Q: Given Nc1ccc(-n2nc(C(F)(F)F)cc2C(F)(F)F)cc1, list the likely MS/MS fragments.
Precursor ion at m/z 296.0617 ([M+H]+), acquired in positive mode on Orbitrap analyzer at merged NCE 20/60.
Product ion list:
- > 30 %: 296.062
- 5–30 %: 132.068 / 65.038 / 92.049 / 259.029 / 93.057 / 227.067 / 158.071
